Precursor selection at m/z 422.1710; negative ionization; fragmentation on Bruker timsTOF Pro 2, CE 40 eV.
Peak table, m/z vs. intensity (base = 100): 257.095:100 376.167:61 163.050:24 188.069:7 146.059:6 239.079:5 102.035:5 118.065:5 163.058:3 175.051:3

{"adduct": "[M+HCOO]-", "formula": "C22H23N3O3", "name": "3-[4-(2,3-dihydro-1H-indole-1-carbonyl)piperidine-1-carbonyl]benzamide", "smiles": "NC(=O)c1cccc(C(=O)N2CCC(C(=O)N3CCc4ccccc43)CC2)c1"}
